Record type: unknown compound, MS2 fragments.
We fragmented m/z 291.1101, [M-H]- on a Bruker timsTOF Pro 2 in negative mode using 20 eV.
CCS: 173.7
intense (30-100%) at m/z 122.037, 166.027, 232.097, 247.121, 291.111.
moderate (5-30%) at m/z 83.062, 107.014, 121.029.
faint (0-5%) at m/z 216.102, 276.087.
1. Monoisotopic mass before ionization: 292.1172
2. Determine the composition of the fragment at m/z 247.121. C12H15N4O2-
3. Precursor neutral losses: CO2 (carbon dioxide) to 247.121
4. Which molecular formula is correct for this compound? C13H16N4O4
5. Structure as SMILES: CCCn1nnnc1COc1ccc(C(=O)O)cc1OC
6. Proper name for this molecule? 3-methoxy-4-[(1-propyl-1H-1,2,3,4-tetrazol-5-yl)methoxy]benzoic acid
